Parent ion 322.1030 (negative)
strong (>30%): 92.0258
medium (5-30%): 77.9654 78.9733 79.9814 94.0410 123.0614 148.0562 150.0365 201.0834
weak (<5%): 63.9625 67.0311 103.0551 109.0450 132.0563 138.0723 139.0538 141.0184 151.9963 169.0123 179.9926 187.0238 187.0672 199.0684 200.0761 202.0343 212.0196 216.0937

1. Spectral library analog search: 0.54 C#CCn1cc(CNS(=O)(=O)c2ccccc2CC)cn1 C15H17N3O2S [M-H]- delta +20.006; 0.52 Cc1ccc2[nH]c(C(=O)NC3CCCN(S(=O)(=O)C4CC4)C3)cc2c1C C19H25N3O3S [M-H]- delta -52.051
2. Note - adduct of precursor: [M-H]-
3. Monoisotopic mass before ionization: 323.1104
4. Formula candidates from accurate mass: C15H18FN3O2S (-0.3 ppm), C13H12F3N7 (-1.1 ppm), C8H15F2N9OS (+4.5 ppm), C12H19ClF5NO (+8.5 ppm), C9H16F2N7O2P (+9.8 ppm); 53 CHNOPSFCl formulas within 10 ppm
5. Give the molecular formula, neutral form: C15H18FN3O2S
6. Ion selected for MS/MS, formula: C15H17FN3O2S-
7. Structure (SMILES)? Cc1cc(F)cc(C)c1S(=O)(=O)NC1CC(C)n2ccnc21
8. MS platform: Bruker timsTOF Pro 2
9. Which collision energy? 60 eV
10. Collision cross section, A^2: 171.3
